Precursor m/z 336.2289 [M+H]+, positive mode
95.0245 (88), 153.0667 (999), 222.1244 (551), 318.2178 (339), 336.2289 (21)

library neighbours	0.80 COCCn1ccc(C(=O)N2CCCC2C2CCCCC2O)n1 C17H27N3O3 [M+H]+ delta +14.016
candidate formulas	C15H30FN3O4 (-1.2 ppm), C18H29N3O3 (+2.2 ppm), C16H26FN7 (-5.2 ppm), C15H33N3O3S (-7.9 ppm); 16 CHNOPSFCl formulas within 10 ppm
formula	C18H29N3O3
fragments	318.2178 C18H28N3O2+, 222.1244 C11H16N3O2+, 153.0667 C7H9N2O2+, 95.0245 C4H3N2O+
neutral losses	H2O (water) to 318.2178
smiles	COCCn1ccc(C(=O)N2CCCC2C2CCCCC2(C)O)n1
instrument	Bruker timsTOF Pro 2
collision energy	20/40/60 eV combined
ccs	182.1
